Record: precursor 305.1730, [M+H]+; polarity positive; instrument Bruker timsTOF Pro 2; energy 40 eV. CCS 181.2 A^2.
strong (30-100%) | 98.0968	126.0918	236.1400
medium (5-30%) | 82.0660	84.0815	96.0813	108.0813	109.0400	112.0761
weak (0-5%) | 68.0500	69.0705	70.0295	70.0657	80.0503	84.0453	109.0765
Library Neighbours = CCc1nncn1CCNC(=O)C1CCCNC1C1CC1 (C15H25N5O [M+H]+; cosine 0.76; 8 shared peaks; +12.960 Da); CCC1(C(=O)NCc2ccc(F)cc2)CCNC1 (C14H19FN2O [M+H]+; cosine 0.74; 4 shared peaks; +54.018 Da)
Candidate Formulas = C13H25ClN4O2 (-2.9 ppm), C14H20N6O2 (+3.1 ppm), C9H21ClN10 (+5.9 ppm), C22H21F (+9.8 ppm); 23 CHNOPSFCl formulas within 10 ppm
Formula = C14H20N6O2
Smiles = CC1CN(CCn2cncn2)CC(c2nc(C3CC3)no2)O1
